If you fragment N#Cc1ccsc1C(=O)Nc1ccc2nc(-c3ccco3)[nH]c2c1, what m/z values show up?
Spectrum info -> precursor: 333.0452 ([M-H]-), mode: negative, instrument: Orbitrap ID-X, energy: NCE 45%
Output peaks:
81.9752(17%);99.0195(12%);107.9908(95%) = C5H2NS-;196.0510(30%) = C11H6N3O-;197.0589(5%) = C11H7N3O-;224.0460(100%) = C12H6N3O2-;333.0448(3%) = C17H9N4O2S-
